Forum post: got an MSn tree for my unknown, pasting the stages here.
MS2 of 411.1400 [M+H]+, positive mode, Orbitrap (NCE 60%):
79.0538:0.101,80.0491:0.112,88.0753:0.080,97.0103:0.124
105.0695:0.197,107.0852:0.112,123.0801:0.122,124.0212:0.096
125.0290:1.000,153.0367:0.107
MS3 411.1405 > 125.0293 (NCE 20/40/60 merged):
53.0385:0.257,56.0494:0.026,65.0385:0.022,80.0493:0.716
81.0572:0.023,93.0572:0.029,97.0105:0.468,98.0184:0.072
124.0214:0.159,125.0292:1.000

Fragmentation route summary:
C19H27N2O4S2+ -(C13H20NO4S)-> C6H7NS+
Molecular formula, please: C19H26N2O4S2
Suggested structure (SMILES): c1(C)cc(OC)c(S(=O)(=O)NCC(c2cccs2)N2CCOCC2)cc1C
